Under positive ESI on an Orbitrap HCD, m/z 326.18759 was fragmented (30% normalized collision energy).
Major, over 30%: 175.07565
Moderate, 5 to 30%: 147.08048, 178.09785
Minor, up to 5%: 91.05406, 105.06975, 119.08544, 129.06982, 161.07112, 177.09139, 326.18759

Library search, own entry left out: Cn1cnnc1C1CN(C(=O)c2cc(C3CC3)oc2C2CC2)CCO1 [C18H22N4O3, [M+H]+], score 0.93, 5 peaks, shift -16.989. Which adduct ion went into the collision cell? [M+H]+. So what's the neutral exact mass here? 325.1790. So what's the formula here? C19H23N3O2. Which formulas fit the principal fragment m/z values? 178.09785 C9H12N3O+; 175.07565 C11H11O2+; 147.08048 C10H11O+. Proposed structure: O=C(c1cc(C2CC2)oc1C1CC1)N1CCCC(c2ccn[nH]2)C1.
